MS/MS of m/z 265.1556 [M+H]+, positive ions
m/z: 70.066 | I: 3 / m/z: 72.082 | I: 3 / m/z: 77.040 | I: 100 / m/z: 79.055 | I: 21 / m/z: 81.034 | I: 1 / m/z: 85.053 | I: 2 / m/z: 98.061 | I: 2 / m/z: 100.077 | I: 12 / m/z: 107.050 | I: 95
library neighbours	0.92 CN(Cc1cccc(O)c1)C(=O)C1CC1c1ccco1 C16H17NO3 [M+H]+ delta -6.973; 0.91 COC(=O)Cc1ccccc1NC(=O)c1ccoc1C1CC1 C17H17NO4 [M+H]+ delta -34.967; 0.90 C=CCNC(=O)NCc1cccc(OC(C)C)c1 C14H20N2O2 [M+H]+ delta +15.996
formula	C14H20N2O3
fragments	107.050 C7H7O+, 79.055 C6H7+, 77.040 C6H5+
smiles	C(c1cccc(O)c1)N(C)C(=O)C1CN(C)CCO1
instrument	Bruker timsTOF Pro 2
collision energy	60 eV
ccs	164.4
